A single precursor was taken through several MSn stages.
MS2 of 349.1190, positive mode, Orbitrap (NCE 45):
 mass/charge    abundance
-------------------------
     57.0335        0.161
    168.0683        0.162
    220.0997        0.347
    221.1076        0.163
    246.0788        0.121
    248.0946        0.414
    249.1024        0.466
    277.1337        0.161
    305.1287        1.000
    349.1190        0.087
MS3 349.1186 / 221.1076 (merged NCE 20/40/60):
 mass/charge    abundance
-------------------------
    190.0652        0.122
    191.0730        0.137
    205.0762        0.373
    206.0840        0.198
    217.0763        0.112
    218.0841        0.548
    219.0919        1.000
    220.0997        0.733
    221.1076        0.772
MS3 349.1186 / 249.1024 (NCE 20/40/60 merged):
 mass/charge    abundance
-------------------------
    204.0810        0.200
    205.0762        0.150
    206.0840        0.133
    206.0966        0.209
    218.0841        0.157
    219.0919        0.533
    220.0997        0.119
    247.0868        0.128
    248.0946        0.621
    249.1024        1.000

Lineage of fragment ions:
C20H17N2O4+, minus C5H4O4 gives C15H13N2+
C20H17N2O4+, minus C4H4O3 gives C16H13N2O+
ADDUCT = [M+H]+
FORMULA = C20H16N2O4
CLASS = Camptothecins
SMILES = CCC1(O)C(=O)OCc2c1cc1n(c2=O)Cc2cc3ccccc3nc2-1
NAME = camptothecin
